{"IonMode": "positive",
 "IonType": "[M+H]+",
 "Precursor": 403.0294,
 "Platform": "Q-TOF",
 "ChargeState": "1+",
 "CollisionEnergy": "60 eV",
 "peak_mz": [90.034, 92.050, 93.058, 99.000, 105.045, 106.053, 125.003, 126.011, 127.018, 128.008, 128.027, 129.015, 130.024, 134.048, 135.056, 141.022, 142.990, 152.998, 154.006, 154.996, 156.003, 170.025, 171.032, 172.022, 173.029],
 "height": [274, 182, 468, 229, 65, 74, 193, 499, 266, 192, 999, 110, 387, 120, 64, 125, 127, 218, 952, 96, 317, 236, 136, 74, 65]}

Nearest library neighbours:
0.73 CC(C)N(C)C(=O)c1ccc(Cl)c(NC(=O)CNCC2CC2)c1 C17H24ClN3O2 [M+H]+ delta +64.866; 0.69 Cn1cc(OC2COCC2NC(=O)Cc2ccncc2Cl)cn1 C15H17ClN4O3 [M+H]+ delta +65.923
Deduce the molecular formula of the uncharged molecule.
C16H16Cl2N2O4S
Which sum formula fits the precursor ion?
C16H17Cl2N2O4S+
Formula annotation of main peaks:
171.032 C7H8ClN2O+; 154.006 C7H5ClNO+; 134.048 C7H6N2O+; 128.027 C6H7ClN+; 126.011 C6H5ClN+; 99.000 C5H4Cl+; 92.050 C6H6N+; 90.034 C6H4N+
Number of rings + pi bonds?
9
Putative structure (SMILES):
O=C(NC(C)C)c1ccc(Cl)c(NS(=O)(=O)c2cccc(Cl)c2O)c1
